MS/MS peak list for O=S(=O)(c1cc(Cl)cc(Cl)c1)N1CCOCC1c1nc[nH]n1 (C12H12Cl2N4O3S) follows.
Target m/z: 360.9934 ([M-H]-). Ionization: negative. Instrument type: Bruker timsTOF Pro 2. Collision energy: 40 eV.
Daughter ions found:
82.041 : 56; 108.020 : 15; 110.036 : 100; 144.962 : 4; 160.956 : 5; 184.968 : 14; 185.988 : 12; 267.023 : 10
Ion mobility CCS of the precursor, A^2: 169.6
